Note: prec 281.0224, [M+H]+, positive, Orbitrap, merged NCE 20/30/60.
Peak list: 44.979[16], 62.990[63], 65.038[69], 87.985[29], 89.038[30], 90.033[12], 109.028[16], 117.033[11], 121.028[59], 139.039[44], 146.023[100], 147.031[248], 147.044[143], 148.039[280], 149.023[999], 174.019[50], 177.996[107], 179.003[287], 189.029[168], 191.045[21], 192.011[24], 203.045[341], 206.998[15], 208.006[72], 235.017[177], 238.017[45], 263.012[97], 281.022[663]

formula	C11H8N2O5S
groups	carboxylic acid, thioether, benzene ring
smiles	O=C(O)CSc1nnc(-c2ccc3c(c2)OCO3)o1
